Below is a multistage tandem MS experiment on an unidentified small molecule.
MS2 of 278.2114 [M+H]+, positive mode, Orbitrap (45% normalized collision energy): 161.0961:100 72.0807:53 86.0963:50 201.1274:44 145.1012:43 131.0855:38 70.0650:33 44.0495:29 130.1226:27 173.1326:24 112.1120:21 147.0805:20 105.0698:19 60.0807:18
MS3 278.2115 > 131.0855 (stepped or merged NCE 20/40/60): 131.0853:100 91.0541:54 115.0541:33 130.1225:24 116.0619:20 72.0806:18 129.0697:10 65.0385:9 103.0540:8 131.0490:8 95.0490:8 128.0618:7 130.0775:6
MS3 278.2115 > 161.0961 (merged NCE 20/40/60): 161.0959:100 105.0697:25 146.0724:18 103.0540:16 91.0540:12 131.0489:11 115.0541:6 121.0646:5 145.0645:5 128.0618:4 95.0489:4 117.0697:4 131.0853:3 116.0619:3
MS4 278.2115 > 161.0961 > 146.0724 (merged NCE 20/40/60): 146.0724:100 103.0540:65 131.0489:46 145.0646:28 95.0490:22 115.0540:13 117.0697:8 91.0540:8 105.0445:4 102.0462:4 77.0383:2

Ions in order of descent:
C17H28NO2+ -(C7H17NO2)-> C10H11+
C17H28NO2+ -(C6H15NO)-> C11H13O+ -(CH3)-> C10H10O+
1. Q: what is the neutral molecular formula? C17H27NO2
2. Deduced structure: C1CCc2c(OCC(O)C(C)NC(C)C)ccc(C)c21
3. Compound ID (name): Zenidolol
